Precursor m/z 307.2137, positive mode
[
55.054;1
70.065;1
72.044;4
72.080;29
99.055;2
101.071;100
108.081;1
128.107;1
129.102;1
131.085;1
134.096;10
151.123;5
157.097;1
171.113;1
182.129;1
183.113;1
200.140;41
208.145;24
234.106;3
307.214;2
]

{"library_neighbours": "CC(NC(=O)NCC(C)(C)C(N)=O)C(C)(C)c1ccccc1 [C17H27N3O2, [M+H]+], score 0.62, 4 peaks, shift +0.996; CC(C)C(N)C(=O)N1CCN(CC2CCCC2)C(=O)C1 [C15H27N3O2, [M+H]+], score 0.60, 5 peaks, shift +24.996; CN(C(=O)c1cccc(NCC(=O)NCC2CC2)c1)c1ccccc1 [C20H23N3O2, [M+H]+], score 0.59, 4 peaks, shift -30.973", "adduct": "[M+H]+", "candidate_formulas": "C9H26N10S (+0.5 ppm), C13H27FN4O3 (-1.0 ppm), C16H26N4O2 (+2.8 ppm), C16H34OS2 (+4.3 ppm); 6 CHNOPSFCl formulas within 5 ppm", "formula": "C16H26N4O2", "precursor_ion": "C16H27N4O2+", "fragments": "208.145 C11H18N3O+; 200.140 C9H18N3O2+; 151.123 C9H15N2+; 134.096 C9H12N+; 101.071 C4H9N2O+; 72.080 C4H10N+; 72.044 C3H6NO+", "smiles": "c1cccc(N(C)CCNC(=O)CNC(=O)C(N)C(C)C)c1", "instrument": "Orbitrap ID-X", "collision_energy": "30% (normalized)"}
